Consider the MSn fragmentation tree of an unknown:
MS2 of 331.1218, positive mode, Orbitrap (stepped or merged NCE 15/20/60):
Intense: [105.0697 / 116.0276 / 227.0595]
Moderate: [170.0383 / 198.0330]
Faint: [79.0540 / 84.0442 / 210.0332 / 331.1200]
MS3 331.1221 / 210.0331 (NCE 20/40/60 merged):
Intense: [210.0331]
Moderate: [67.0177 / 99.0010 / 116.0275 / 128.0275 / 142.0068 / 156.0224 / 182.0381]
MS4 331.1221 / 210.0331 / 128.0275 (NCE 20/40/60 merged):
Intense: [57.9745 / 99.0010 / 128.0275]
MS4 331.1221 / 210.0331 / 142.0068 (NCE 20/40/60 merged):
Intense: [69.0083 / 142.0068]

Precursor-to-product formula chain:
C16H19N4O2S+, minus C8H11N gives C8H8N3O2S+, minus C4H2O2 gives C4H6N3S+
C16H19N4O2S+, minus C8H11N gives C8H8N3O2S+, minus C4H4O gives C4H4N3OS+
Which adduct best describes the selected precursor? [M+H]+
Formula: C16H18N4O2S
Elucidated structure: Cc1nnc(NC(=O)C2CC(=O)N(C(C)c3ccccc3)C2)s1
